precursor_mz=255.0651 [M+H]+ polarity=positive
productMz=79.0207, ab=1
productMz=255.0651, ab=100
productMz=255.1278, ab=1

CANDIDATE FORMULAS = C15H10O4 (-0.3 ppm), C13H12F2OS (+0.5 ppm), C8H10N6O2S (-3.0 ppm), C8H16ClN2O3P (-3.5 ppm), C10H19ClOS2 (+4.9 ppm); 16 CHNOPSFCl formulas within 5 ppm
FORMULA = C15H10O4
INSTRUMENT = Orbitrap ID-X
COLLISION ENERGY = NCE 20%
